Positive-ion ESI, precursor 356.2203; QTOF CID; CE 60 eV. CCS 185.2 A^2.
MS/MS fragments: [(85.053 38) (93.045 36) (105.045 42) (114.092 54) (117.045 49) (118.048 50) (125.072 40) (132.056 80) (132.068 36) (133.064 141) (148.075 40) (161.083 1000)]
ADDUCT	[M+H]+
FORMULA	C18H25N7O
SMILES	N1(CC)CCOC(CNc2ccnc3c2cnn3C)C1c1ccnn1C
